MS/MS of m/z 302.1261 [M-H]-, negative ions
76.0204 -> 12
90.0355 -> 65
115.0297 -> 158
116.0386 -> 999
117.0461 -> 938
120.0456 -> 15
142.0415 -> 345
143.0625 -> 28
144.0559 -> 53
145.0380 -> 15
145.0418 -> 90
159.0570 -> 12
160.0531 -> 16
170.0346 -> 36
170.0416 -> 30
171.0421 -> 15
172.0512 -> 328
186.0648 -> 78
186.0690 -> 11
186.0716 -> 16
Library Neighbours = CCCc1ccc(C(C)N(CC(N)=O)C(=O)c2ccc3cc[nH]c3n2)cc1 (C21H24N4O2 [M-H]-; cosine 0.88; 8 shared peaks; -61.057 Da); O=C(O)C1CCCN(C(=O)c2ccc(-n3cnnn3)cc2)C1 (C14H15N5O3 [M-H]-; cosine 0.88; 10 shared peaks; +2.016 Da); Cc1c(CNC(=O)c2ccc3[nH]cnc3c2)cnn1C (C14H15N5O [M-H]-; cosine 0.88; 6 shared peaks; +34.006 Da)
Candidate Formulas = C14H17N5O3 (+0.8 ppm), C10H22FNO8 (+1.4 ppm), C14H25NO2S2 (+2.3 ppm), C10H23ClFN3O4 (-9.0 ppm); 29 CHNOPSFCl formulas within 10 ppm
Formula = C14H17N5O3
Name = (2S)-4-methyl-2-{[4-(1H-1,2,3,4-tetrazol-1-yl)phenyl]formamido}pentanoic acid
Smiles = CC(C)CC(NC(=O)c1ccc(-n2cnnn2)cc1)C(=O)O
Instrument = Bruker timsTOF Pro 2
Collision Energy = 60 eV
Ccs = 178.6
